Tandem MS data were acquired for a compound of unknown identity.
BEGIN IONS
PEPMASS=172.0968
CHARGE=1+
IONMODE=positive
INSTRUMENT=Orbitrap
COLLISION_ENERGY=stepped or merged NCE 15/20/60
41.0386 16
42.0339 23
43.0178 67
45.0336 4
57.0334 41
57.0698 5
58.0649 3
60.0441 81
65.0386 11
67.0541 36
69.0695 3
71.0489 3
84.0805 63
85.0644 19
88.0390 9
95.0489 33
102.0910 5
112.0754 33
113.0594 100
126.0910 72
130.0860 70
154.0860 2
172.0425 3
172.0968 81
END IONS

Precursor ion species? [M+H]+. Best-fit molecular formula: C8H13NO3. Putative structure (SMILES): CC(=O)NC(C)(C(=O)O)C1CC1. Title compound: 2-cyclopropyl-2-acetamidopropanoic acid.
